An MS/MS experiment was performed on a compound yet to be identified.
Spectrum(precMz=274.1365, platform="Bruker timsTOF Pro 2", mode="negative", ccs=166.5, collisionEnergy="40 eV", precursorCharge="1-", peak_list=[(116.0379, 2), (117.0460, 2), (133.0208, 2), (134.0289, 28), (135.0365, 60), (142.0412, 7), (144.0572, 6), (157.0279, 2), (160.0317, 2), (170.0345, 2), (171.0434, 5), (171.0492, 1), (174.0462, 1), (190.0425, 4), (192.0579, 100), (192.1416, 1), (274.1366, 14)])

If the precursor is [M-H]-, then M = 274.1365 + 1.0073 = 275.1438 Da.
Of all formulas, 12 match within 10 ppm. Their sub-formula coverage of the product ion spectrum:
C15H18FN3O +1.4 ppm, 99%
C18H17N3 +5.6 ppm, 55%
C10H18F5N3 +6.1 ppm, 47%
C8H15F2N9 +7.0 ppm, 87%
Fragments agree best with C15H18FN3O, which has 8 rings plus double bonds and a +1.4 ppm error.
Explained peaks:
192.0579 C9H7FN3O-, loss of C6H10
144.0572 C8H6N3-, loss of C7H11FO
142.0412 C8H4N3-, loss of C7H13FO
135.0365 C7H4FN2-, loss of C8H13NO
134.0289 C7H3FN2-, loss of C8H14NO
For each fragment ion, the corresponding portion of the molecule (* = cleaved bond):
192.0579 *N(C)C(=O)c1ccc2[nH]cnc2c1F
135.0365 *c1ccc2[nH]cnc2c1F
134.0289 *c1ccc2[nH]cnc2c1F
The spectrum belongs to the C15H18FN3O compound C1CCCC1(C)N(C)C(=O)c1ccc2[nH]cnc2c1F.
